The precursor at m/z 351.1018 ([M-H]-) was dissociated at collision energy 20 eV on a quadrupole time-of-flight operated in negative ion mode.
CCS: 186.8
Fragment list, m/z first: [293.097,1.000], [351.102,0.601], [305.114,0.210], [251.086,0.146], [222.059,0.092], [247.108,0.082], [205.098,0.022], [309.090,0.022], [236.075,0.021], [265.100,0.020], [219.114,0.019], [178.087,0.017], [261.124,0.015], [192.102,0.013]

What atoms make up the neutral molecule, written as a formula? C16H20N2O5S
Name: 2-(4-{2-[(3-acetyl-1,3-thiazolidin-4-yl)formamido]ethyl}phenoxy)acetic acid
Proposed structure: CC(=O)N1CSCC1C(=O)NCCc1ccc(OCC(=O)O)cc1
